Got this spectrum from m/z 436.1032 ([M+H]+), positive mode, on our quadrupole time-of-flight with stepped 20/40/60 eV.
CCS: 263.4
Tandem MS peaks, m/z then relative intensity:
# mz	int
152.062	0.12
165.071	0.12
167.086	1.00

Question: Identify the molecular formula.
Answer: C23H22BrN3O
Question: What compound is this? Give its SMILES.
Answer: O=C(c1cncc(Br)c1)N1CCN(C(c2ccccc2)c2ccccc2)CC1
